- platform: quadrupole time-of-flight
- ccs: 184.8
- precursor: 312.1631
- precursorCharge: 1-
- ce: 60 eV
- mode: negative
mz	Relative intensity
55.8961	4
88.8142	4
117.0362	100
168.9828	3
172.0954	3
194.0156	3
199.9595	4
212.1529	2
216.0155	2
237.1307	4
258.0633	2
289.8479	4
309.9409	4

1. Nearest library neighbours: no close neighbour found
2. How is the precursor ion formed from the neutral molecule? [M-H]-
3. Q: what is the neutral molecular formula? C14H21F2N5O
4. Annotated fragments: 194.0156 C8H2F2N3O-
5. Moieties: amide, secondary amine, piperidine
6. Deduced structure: CC1(CCNC(=O)c2cnnn2C2CCNCC2)CC1(F)F
7. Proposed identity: N-[2-(2,2-difluoro-1-methylcyclopropyl)ethyl]-1-(piperidin-4-yl)-1H-1,2,3-triazole-5-carboxamide
